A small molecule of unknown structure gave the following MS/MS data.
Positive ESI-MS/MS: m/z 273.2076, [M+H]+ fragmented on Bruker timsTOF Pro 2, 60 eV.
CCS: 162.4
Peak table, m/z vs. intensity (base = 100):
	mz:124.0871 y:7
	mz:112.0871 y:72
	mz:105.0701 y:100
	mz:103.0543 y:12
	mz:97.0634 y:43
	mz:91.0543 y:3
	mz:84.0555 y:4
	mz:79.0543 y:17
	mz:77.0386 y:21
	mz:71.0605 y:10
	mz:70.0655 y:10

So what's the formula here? C16H24N4
Enter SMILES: CCc1nnc(CNC(CC)c2ccc(C)cc2)n1C
Title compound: [(5-ethyl-4-methyl-4H-1,2,4-triazol-3-yl)methyl][1-(4-methylphenyl)propyl]amine
